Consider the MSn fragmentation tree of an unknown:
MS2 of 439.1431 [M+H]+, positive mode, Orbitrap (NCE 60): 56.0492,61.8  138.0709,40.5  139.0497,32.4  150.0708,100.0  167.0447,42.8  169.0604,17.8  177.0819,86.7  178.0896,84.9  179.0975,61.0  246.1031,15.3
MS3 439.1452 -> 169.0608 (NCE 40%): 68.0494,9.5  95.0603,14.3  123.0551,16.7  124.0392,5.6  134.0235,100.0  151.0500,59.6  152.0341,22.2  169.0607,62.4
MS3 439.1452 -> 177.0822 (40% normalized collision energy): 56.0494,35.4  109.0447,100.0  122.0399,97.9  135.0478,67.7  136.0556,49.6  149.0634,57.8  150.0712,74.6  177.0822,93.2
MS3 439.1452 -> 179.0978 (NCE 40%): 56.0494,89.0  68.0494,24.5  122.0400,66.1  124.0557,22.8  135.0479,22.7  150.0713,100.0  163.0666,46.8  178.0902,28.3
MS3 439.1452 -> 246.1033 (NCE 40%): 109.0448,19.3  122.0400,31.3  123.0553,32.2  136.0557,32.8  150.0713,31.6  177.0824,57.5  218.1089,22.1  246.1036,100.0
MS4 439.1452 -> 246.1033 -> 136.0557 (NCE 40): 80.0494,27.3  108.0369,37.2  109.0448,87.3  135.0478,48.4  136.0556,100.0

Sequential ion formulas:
C19H24FN4O5S+ -(C12H15FN2O2S)-> C7H9N2O3+
C19H24FN4O5S+ -(C9H14N2O5S)-> C10H10FN2+
C19H24FN4O5S+ -(C9H12N2O5S)-> C10H12FN2+
1. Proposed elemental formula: C19H23FN4O5S
2. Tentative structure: CCOC(=O)C1=CN(CC(=O)N2CCN(c3ccc(F)cc3)CC2)S(=O)(=O)N=C1C
